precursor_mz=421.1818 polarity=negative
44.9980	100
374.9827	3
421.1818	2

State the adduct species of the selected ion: [M+HCOO]-. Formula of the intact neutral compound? C20H28N2O3S. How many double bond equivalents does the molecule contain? 8. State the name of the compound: N-CYCLOHEXYL-2-(MORPHOLINE-4-CARBONYL)-4,5,6,7-TETRAHYDRO-1-BENZOTHIOPHENE-5-CARBOXAMIDE. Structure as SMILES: O=C(NC1CCCCC1)C1CCc2sc(C(=O)N3CCOCC3)cc2C1. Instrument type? Orbitrap ID-X. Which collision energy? 15% (normalized).
